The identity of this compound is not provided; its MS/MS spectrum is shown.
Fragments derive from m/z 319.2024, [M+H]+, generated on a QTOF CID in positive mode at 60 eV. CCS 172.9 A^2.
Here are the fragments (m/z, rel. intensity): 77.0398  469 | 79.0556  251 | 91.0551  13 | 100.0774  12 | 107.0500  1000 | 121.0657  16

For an [M+H]+ ion, the uncharged species has mass 319.2024 - 1.0073 = 318.1951 Da.
Within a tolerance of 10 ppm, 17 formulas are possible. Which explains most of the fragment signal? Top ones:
C11H26N8OS +0.3 ppm, 100%
C15H27FN2O4 -1.1 ppm, 100%
C18H26N2O3 +2.5 ppm, 100%
C12H27N6O2P +5.7 ppm, 100%
Candidate C18H26N2O3 preferred (+2.5 ppm, RDBE 7); candidates such as C11H26N8OS achieve the same coverage only with more heteroatom kinds.
Here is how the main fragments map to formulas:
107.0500 C7H7O+, loss of C11H20N2O2
79.0556 C6H7+, loss of C12H20N2O3
77.0398 C6H5+, loss of C12H22N2O3; phenyl
Possible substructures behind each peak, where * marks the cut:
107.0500 *Cc1ccccc1O*
79.0556 *c1ccccc1*
77.0398 *c1ccccc1*
What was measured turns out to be COC1CC(C(N)=O)N(Cc2ccccc2OC2CCCC2)C1, i.e. C18H26N2O3.
